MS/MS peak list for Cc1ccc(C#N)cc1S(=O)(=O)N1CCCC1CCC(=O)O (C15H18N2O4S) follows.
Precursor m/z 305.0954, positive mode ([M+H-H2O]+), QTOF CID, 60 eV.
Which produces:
dominant [> 30 %]: m/z 89.039 [C7H5+] 116.050 [C8H6N+]
intermediate [5–30 %]: m/z 90.035
minor [≤ 5 %]: m/z 63.023 [C5H3+] 126.092 [C7H12NO+]
